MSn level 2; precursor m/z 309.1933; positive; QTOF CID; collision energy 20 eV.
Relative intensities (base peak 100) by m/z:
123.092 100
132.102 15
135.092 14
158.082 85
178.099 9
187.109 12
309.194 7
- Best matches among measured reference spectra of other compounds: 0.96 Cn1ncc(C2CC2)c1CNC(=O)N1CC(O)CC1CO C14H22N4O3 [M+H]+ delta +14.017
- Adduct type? [M+H]+
- Which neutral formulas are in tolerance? C15H24N4O3 (+3.8 ppm), C15H24F4N2 (-5.0 ppm), C10H22F2N8O (-7.9 ppm); 15 CHNOPSFCl formulas within 10 ppm
- What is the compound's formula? C15H24N4O3
- MS2 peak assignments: 187.109 C8H15N2O3+; 158.082 C7H12NO3+; 135.092 C8H11N2+; 132.102 C6H14NO2+; 123.092 C7H11N2+
- Structure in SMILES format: Cn1ncc(C2CC2)c1CNC(=O)N1CC(OC)CC1CO
